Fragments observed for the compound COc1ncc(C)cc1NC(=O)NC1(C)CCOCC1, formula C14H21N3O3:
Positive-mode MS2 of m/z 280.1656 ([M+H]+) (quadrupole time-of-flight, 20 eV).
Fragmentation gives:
m/z (Th);rel_int
99.082;3
116.108;3
124.064;10
139.087;72
150.043;2
165.066;100
182.093;33
280.166;55
